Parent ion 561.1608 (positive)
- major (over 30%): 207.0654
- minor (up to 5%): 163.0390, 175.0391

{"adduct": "[M+H]+", "formula": "C27H28O13", "fragments": "207.0654 C11H11O4+; 163.0390 C9H7O3+", "class": "Organic oxygen compounds > Organooxygen compounds > Alcohols and polyols", "smiles": "OC(=O)C1(O)CC(O)C(OC(=O)C=Cc2cc(OC)c(O)c(OC)c2)C(OC(=O)C=Cc2ccc(O)c(O)c2)C1", "name": "5-O-caffeoyl-4-O-sinapoylquinic acid", "main_genus": "Gardenia", "instrument": "Orbitrap ID-X", "collision_energy": "20% (normalized)"}
